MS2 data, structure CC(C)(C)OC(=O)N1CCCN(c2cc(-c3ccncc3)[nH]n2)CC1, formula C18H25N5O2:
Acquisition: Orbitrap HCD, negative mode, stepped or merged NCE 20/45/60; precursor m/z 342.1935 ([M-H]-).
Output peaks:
(41.998 m/z, 20) (158.059 m/z, 13) (159.067 m/z, 18) (171.067 m/z, 6) (184.075 m/z, 5) (185.083 m/z, 7) (242.141 m/z, 100) (268.120 m/z, 4) (342.193 m/z, 93)
